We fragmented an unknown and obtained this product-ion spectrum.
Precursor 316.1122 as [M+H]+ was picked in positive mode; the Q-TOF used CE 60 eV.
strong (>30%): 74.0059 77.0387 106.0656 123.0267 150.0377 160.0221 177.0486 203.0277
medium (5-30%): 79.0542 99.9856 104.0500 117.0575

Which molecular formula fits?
C16H17N3O2S
Deduced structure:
c1ccccc1-c1cc(NC(=O)NC2C=CC(CO)C2)sn1
